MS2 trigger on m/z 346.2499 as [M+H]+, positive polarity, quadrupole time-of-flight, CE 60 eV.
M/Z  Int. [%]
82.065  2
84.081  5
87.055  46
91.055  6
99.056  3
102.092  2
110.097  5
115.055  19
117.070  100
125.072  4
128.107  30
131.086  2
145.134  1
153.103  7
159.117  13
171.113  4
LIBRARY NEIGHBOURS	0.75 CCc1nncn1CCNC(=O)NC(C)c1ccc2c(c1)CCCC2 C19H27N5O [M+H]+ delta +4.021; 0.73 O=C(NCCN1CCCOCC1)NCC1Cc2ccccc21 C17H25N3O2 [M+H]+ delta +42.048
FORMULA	C20H31N3O2
DIAGNOSTIC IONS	91.055 = benzyl/tropylium, 84.081 = tetrahydropyridinium (piperidine type)
RDBE	7
SMILES	CC(C)c1ccc2c(c1)C(NC(=O)NCCN1CCC(O)CC1)CC2
